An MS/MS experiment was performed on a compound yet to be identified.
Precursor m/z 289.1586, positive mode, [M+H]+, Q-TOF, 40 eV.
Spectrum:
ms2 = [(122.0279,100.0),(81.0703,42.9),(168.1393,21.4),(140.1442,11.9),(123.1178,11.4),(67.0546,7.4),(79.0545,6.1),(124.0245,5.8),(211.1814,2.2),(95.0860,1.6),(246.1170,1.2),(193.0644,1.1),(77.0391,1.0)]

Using [M+H]+, the arithmetic 289.1586 - 1.0073 gives 288.1513 Da for M.
18 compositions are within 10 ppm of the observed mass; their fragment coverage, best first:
C13H24N2O3S +1.9 ppm, 97%
C11H18F2N6O +1.1 ppm, 96%
C14H17FN6 +5.0 ppm, 86%
C11H21FN6S -6.7 ppm, 86%
Tie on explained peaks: C13H24N2O3S vs C11H18F2N6O. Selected C13H24N2O3S at +1.9 ppm, RDBE 3.
Going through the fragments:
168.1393 C10H18NO+, loss of C3H7NO2S
140.1442 C9H18N+, loss of C4H7NO3S
123.1178 C9H15+, loss of C4H10N2O3S
122.0279 C3H8NO2S+, loss of C10H17NO
81.0703 C6H9+, loss of C7H16N2O3S
Here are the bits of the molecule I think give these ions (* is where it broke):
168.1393 *C(=O)N1C(C)CC2CCCCC21
140.1442 *N1C(C)CC2CCCCC21
123.1178 *C(C)CC1CCCCC1*
122.0279 *CN(C)S(C)(=O)=O
Final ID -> CC1CC2CCCCC2N1C(=O)CN(C)S(C)(=O)=O | C13H24N2O3S
The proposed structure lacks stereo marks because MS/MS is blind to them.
